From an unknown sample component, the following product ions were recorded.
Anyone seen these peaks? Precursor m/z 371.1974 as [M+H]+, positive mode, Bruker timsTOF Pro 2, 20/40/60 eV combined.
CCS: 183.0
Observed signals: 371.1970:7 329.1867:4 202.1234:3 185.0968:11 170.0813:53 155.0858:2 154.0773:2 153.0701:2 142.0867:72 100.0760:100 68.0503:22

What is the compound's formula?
C21H26N2O4
Proposed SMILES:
COc1ccc2ccccc2c1CCNC(=O)C1CC(OC)CN1C(C)=O
Known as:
(2R,4S)-1-acetyl-4-methoxy-N-[2-(2-methoxynaphthalen-1-yl)ethyl]pyrrolidine-2-carboxamide
